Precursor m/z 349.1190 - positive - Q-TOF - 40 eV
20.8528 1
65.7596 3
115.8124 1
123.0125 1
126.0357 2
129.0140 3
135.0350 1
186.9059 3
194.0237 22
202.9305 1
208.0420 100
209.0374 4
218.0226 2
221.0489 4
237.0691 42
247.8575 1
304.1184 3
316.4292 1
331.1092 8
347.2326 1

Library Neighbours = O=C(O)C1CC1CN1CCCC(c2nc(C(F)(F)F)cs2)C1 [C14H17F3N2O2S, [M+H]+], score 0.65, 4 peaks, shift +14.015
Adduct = [M+H]+
Neutral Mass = 348.1119
Formula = C15H19F3N2O2S
Fragments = 331.1092 C15H18F3N2OS+, 237.0691 C11H13N2O2S+, 208.0420 C10H10NO2S+
Name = 1-{3-[4-(trifluoromethyl)-1,3-thiazol-2-yl]piperidine-1-carbonyl}cyclopentan-1-ol
Smiles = O=C(N1CCCC(c2nc(C(F)(F)F)cs2)C1)C1(O)CCCC1
